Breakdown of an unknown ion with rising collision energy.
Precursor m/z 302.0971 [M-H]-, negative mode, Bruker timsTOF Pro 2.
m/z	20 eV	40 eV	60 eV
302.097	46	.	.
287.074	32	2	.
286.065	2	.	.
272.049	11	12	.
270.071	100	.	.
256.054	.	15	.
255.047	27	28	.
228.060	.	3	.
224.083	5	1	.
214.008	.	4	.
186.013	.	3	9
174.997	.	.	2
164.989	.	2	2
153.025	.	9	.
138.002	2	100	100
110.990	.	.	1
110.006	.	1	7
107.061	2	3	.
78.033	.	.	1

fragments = 287.074 C14H13N3O2S-; 272.049 C13H10N3O2S-; 270.071 C14H12N3OS-; 256.054 C13H10N3OS-
formula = C15H17N3O2S
smiles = N(C(=O)c1cc(C2CC2)[nH]n1)c1ccc(SC)cc1OC
